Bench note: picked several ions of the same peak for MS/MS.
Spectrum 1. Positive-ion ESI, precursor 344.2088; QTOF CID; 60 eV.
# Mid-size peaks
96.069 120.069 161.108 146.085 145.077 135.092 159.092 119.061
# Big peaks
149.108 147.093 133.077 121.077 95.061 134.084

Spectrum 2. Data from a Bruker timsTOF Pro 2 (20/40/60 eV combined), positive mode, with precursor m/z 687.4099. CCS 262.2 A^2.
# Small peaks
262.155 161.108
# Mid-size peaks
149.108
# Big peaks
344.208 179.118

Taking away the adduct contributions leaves 343.2015 from 344.2088 as [M+H]+; 343.2013 from 687.4099 as [2M+H]+.
1. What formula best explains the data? C18H25N5O2
2. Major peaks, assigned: from the [M+H]+ precursor, 149.108 C9H13N2+, 147.093 C9H11N2+, 133.077 C8H9N2+, 121.077 C7H9N2+, 95.061 C5H7N2+
3. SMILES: CN(C)c1ccnc(C(=O)NC(c2nccn2C)C2CCOCC2)c1
